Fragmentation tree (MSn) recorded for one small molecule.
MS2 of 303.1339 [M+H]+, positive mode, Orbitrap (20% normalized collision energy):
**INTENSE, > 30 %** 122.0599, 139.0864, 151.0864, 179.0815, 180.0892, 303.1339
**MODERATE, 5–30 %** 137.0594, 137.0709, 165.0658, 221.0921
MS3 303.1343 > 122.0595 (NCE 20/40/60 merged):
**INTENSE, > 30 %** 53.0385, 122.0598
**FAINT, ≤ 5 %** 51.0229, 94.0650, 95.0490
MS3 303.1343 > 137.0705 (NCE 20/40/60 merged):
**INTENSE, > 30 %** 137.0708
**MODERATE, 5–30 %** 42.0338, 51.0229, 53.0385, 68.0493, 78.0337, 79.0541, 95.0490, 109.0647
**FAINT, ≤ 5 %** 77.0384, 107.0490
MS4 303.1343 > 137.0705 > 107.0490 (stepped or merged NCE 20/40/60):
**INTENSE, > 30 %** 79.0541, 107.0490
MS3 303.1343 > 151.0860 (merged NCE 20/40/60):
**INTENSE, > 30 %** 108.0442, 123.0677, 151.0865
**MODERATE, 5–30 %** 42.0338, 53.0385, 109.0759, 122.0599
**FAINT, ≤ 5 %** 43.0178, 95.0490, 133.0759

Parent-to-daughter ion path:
C16H19N2O4+ -(C9H11NO3)-> C7H8NO+
C16H19N2O4+ -(C9H10O3)-> C7H9N2O+ -(H2N2)-> C7H7O+
C16H19N2O4+ -(C8H8O3)-> C8H11N2O+
Q: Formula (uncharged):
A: C16H18N2O4
Q: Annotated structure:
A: COc1ccc(OCC(=O)NN=C(C)c2ccc(C)o2)cc1
